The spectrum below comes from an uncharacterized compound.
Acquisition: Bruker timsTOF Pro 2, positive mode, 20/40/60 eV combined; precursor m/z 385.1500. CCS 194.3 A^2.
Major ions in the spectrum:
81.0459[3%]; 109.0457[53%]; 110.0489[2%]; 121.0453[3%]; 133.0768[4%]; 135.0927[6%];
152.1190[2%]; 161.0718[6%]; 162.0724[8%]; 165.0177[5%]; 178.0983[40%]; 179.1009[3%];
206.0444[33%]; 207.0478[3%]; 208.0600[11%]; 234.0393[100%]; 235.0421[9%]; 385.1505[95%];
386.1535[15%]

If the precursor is [M+H]+, then M = 385.1500 - 1.0073 = 384.1427 Da.
Accurate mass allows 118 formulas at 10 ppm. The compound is C20H21FN4OS (+1.9 ppm, 12 rings plus double bonds).
Candidate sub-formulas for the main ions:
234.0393 C12H9FNOS+, loss of C8H13N3
208.0600 C11H11FNS+, loss of C9H11N3O
206.0444 C11H9FNS+, loss of C9H13N3O
178.0983 C9H12N3O+, loss of C11H10FNS
161.0718 C9H9N2O+, loss of C11H13FN2S
109.0457 C7H6F+, loss of C13H16N4OS; fluorobenzyl
Answer: 1-{2-[(4-fluorophenyl)methyl]-4-methyl-1,3-thiazole-5-carbonyl}-3-(1H-pyrazol-5-yl)piperidine; C20H21FN4OS; Cc1nc(Cc2ccc(F)cc2)sc1C(=O)N1CCCC(c2ccn[nH]2)C1
